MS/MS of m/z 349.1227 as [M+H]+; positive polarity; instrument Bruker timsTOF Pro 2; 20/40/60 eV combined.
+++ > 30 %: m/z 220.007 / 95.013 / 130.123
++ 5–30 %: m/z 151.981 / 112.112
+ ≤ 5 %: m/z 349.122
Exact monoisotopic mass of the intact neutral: 348.1144
Q: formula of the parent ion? C17H21N2O4S+
Note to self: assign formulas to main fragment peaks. 220.007 C10H6NO3S+; 151.981 C6H2NO2S+; 130.123 C7H16NO+; 112.112 C7H14N+; 95.013 C5H3O2+
Which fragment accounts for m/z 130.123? C7H16NO+
Single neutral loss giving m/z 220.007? C7H15NO
Molecular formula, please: C17H20N2O4S
Count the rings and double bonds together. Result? 9
Can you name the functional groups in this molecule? amide, morpholine, furan, thiophene
Propose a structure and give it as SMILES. CC1CN(C(=O)c2ccsc2NC(=O)c2ccco2)CC(C)(C)O1
